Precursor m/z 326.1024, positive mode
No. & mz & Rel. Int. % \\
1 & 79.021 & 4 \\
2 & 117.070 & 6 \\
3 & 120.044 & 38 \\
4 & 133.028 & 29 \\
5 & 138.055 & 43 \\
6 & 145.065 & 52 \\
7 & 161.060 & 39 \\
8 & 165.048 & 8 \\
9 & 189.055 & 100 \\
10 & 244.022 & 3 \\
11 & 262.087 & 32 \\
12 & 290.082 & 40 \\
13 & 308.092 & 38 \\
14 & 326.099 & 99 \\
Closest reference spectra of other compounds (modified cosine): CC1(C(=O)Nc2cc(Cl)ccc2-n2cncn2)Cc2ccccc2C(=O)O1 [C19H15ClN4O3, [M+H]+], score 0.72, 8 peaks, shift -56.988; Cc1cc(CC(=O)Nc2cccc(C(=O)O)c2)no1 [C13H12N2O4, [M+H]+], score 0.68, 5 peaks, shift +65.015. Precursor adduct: [M+H]+. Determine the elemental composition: C18H15NO5. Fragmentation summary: 308.092 C18H14NO4+, 290.082 C18H12NO3+, 262.087 C17H12NO2+, 189.055 C11H9O3+, 161.060 C10H9O2+, 145.065 C10H9O+, 138.055 C7H8NO2+, 120.044 C7H6NO+. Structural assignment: CC1(C(=O)Nc2ccccc2C(=O)O)Cc2ccccc2C(=O)O1. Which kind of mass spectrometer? Orbitrap ID-X. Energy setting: 20% (normalized).
